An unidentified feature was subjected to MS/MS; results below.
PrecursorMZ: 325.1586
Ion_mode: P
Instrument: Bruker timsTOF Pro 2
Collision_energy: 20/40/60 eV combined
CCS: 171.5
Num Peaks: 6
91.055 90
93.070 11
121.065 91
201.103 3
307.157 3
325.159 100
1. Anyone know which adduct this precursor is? [M+H]+
2. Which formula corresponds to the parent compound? C16H24N2O3S
3. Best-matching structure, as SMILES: COc1ccccc1CN1CCC(S(=O)(=O)N2CCCC2)C1
4. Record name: 1-[(2-methoxyphenyl)methyl]-3-(pyrrolidine-1-sulfonyl)pyrrolidine
